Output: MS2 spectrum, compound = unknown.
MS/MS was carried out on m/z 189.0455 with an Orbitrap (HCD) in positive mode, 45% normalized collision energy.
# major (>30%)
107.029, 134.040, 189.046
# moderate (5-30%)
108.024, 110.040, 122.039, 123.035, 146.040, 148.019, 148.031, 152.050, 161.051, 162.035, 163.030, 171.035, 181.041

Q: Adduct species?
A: [M+H-H2O]+
Q: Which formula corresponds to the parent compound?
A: C10H7FN2O2
Q: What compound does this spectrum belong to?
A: 5-FLUORO-2-(1H-PYRAZOL-1-YL)BENZOIC ACID
Q: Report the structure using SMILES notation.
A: O=C(O)c1cc(F)ccc1-n1cccn1
